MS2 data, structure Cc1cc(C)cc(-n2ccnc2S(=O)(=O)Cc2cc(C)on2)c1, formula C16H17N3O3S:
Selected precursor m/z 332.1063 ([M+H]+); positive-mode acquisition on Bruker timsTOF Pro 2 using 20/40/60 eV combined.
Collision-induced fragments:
TALL, above 30% of base peak: 268.1451 / 332.1069 [C16H18N3O3S+]. MEDIUM, 5-30%: 96.0449 [C5H6NO+] / 130.0658 / 132.0816 / 144.0812 / 145.0884 / 160.0761 / 171.0921 [C11H11N2+] / 172.1000 [C11H12N2+] / 173.1079 [C11H13N2+] / 176.0436 / 185.1078 / 186.1147. SHORT, below 5%: 131.0732 / 191.0641 [C10H11N2S+].
